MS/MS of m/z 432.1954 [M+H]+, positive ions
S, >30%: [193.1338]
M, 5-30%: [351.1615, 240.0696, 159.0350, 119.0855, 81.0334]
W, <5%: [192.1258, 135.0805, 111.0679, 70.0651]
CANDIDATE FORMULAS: C22H29N3O4S (+0.6 ppm), C16H35Cl2N5O2S (-1.7 ppm), C15H26F5N7S (-2.2 ppm), C25H28F3NS (-3.1 ppm); 67 CHNOPSFCl formulas within 5 ppm
FORMULA: C22H29N3O4S
SMILES: O=C(C[S+]([O-])Cc1ccco1)NCC=CCOc1cc(CN2CCCCC2)ccn1
NAME: lafutidine
INSTRUMENT: Orbitrap ID-X
COLLISION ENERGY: NCE 30%
